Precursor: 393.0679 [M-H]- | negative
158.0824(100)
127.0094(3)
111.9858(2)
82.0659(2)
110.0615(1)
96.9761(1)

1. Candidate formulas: C24H11FN2O3 (-0.5 ppm), C18H19ClN2O4S (-0.6 ppm), C19H15ClN6S (-4.0 ppm), C9H17F6N2O6P (+5.9 ppm), C10H16Cl2N10O3 (-8.2 ppm); 211 CHNOPSFCl formulas within 10 ppm
2. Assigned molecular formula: C18H19ClN2O4S
3. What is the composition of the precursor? C18H18ClN2O4S-
4. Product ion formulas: 158.0824 C7H12NO3-
5. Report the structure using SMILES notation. O=C(O)CN(C(=O)Cc1csc(-c2ccccc2Cl)n1)C1CCOCC1
6. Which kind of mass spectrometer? Bruker timsTOF Pro 2
7. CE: 60 eV
8. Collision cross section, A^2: 198.8
